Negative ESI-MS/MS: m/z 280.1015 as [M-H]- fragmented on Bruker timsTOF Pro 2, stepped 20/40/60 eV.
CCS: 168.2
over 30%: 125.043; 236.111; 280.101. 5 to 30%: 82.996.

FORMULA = C14H19NO3S
NEUTRAL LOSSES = CO2 (carbon dioxide) to 236.111
SMILES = CC(C)c1ccsc1C(=O)N1CCCC(C(=O)O)C1
